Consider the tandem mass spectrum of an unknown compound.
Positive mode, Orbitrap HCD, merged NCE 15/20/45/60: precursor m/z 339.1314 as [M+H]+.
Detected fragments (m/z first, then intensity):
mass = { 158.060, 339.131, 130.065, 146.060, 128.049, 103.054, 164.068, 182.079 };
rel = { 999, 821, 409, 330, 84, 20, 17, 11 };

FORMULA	C17H17F3N2O2
SMILES	O=C(c1cnc2ccccc2c1)N1CCCC(O)(C(F)(F)F)CC1
